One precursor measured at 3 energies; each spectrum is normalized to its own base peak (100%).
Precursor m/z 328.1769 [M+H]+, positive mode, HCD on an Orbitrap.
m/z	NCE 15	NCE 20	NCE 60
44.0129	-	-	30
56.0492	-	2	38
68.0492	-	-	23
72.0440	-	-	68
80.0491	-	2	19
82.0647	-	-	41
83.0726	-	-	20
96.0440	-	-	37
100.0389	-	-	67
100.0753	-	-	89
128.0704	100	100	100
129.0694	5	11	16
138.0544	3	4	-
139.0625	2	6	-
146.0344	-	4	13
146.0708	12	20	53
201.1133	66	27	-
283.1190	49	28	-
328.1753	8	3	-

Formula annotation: C17H21N5O2. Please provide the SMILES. C(=O)(CCC(=O)N1CC(n2cc(-c3ccccc3)nn2)C1)NCC.
